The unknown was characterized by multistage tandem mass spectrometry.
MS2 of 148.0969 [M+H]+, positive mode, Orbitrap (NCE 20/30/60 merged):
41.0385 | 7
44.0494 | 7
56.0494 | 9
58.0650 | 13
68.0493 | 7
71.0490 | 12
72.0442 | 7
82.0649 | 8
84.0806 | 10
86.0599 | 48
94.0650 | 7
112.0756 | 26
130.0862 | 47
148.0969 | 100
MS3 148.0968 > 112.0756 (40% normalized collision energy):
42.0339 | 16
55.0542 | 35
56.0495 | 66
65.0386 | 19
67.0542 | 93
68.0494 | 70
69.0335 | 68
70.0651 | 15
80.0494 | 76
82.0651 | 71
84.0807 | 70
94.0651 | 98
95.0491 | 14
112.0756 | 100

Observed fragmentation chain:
C6H14NO3+ -(H4O2)-> C6H10NO+
formula	C6H13NO3
smiles	OCC1NCCC(O)C1O
name	Fagomine
reported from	Morus alba, Castanospermum australe, Xanthocercis zambesiaca, among others
